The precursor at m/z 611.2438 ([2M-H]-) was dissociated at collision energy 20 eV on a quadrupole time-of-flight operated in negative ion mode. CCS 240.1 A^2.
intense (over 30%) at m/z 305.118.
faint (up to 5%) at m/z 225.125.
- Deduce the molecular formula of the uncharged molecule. C12H22N2O5S
- Which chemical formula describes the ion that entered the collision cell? C24H43N4O10S2-
- Which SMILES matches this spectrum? CCN(CCC(=O)O)C(=O)C1CCCCN1S(C)(=O)=O
